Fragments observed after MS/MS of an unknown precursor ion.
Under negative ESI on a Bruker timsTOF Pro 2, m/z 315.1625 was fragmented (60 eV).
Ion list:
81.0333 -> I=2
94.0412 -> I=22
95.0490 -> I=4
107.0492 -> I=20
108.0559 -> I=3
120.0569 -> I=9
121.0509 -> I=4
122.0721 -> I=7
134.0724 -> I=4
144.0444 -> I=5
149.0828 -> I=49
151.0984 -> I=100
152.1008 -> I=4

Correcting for [M-H]-, the parent compound comes out at 315.1625 + 1.0073 = 316.1698 Da.
Got 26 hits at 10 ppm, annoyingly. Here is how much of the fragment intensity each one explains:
C17H21FN4O -0.5 ppm, 100%
C20H20N4 +3.1 ppm, 98%
C16H25FO5 +3.7 ppm, 99%
C10H18F2N10 +4.4 ppm, 100%
Both C17H21FN4O and C10H18F2N10 annotate the same product ions, yet the formula is C17H21FN4O (-0.5 ppm, RDBE 9).
Explaining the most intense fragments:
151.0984 C7H11N4-, loss of C10H9FO
149.0828 C7H9N4-, loss of C10H11FO
120.0569 C6H6N3-, loss of C11H14FNO
107.0492 C7H7O-, loss of C10H13FN4
94.0412 C4H4N3-, loss of C13H16FNO
Product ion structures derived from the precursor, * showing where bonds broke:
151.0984 *N1CCC(c2nnc[nH]2)CC1
149.0828 *N1CCC(c2nnc[nH]2)CC1
The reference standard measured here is 3-(2-fluorophenyl)-1-[4-(4H-1,2,4-triazol-3-yl)piperidin-1-yl]butan-1-one, C17H21FN4O, CC(CC(=O)N1CCC(c2nnc[nH]2)CC1)c1ccccc1F.
